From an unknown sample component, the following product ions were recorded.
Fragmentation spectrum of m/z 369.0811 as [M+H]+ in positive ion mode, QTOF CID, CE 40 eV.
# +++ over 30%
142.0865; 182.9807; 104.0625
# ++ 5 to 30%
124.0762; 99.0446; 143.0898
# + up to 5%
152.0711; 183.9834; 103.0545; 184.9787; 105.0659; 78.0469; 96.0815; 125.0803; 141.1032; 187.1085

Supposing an [M+H]+ ion, M works out to 369.0811 - 1.0073 = 368.0738 Da.
Allowing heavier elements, C16H21BrN2O3 fits at +0.7 ppm (RDBE 7).
Peak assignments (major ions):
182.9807 C8H8Br+, loss of C8H14N2O3
152.0711 C8H10NO2+, loss of C8H12BrNO
142.0865 C7H12NO2+, loss of C9H10BrNO
124.0762 C7H10NO+, loss of C9H12BrNO2
104.0625 C8H8+, loss of C8H14BrN2O3
103.0545 C8H7+, loss of C8H15BrN2O3
99.0446 C5H7O2+, loss of C11H15BrN2O
Fragment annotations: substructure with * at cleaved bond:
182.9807 *C(C)c1ccc(Br)cc1
152.0711 *C(=O)CN1CCCC(C(*)=O)C1
142.0865 *CN1CCCC(C(=O)O)C1
104.0625 *c1ccc(C(*)C)cc1
The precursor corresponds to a C16H21BrN2O3 species with structure CC(NC(=O)CN1CCCC(C(=O)O)C1)c1ccc(Br)cc1.
Because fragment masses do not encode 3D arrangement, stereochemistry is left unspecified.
